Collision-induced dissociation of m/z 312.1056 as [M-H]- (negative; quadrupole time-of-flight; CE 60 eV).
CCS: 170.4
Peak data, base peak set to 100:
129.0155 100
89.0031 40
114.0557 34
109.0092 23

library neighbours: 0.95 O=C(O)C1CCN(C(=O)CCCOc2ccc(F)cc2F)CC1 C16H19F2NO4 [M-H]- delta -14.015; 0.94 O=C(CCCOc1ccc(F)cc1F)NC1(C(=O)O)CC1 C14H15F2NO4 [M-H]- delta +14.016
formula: C15H17F2NO4
fragments: 129.0155 C6H3F2O-; 114.0557 C5H8NO2-; 89.0031 C6HO-
smiles: c1cc(OCCCC(=O)N2CCCC2C(=O)O)c(F)cc1F
